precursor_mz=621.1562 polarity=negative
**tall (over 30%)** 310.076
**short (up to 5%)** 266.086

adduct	[2M-H]-
neutral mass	311.0827
formula	C14H17NO5S
smiles	COCc1cc(C(=O)O)cc(S(=O)(=O)NC2C=CCC2)c1
instrument	Bruker timsTOF Pro 2
collision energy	20 eV
ccs	237.9
